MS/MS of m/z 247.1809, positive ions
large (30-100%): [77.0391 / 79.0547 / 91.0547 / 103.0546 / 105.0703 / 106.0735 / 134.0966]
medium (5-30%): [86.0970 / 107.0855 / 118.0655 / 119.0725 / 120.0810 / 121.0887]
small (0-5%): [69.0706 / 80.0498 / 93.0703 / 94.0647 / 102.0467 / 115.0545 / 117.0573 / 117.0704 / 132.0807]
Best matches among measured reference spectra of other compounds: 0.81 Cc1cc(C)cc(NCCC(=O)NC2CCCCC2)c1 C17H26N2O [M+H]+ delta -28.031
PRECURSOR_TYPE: [M+H]+
Deduce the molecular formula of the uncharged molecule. C15H22N2O
State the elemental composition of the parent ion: C15H23N2O+
Which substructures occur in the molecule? amide; aniline nitrogen; benzene ring; piperidine
SMILES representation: Cc1cc(C)cc(NCC(=O)N2CCCCC2)c1
Putative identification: 2-[(3,5-dimethylphenyl)amino]-1-(piperidin-1-yl)ethan-1-one
Which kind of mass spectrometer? Bruker timsTOF Pro 2
Which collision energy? 60 eV
Collision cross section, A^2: 165.5
